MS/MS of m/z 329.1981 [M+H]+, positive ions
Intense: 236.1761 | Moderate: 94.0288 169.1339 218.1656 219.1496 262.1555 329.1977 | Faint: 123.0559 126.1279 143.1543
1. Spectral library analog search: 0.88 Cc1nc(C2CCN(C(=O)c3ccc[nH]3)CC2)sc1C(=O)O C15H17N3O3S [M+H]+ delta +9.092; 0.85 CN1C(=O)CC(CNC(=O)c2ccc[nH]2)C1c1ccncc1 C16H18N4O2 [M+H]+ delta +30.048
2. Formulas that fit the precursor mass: C11H24N10S (+0.6 ppm), C18H24N4O2 (+2.7 ppm), C15H28ClF3N2 (+4.6 ppm), C10H29ClN8S (-4.9 ppm), C23H24N2 (-9.5 ppm); 29 CHNOPSFCl formulas within 10 ppm
3. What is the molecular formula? C18H24N4O2
4. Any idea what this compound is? N-{1-cyclohexyl-2-[(1H-pyrrol-2-yl)formamido]ethyl}-1H-pyrrole-2-carboxamide
5. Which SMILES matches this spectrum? O=C(NCC(NC(=O)c1ccc[nH]1)C1CCCCC1)c1ccc[nH]1
6. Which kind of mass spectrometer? Bruker timsTOF Pro 2
7. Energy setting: 20 eV
8. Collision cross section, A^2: 183.4
